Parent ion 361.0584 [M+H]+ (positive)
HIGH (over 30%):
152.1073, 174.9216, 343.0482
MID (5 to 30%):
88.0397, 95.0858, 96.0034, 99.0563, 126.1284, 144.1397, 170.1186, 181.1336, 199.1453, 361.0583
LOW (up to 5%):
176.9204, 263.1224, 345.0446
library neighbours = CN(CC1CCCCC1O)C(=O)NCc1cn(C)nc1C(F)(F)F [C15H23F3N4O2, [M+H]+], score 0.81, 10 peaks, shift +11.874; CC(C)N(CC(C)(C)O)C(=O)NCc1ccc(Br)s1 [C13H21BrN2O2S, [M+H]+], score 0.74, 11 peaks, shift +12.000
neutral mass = 360.0507
formula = C14H21BrN2O2S
smiles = CN(CC1CCCCC1O)C(=O)NCc1ccc(Br)s1
instrument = Bruker timsTOF Pro 2
collision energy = stepped 20/40/60 eV
ccs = 175.5
